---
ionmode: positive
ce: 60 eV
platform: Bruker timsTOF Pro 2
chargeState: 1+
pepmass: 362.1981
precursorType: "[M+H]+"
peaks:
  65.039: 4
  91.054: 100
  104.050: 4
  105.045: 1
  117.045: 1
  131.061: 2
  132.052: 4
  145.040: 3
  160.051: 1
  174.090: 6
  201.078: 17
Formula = C21H23N5O
Smiles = Cc1nc2c3ccccc3nc(N(Cc3ccccc3)CC(C)(C)O)n2n1
Name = 1-[benzyl({2-methyl-[1,2,4]triazolo[1,5-c]quinazolin-5-yl})amino]-2-methylpropan-2-ol
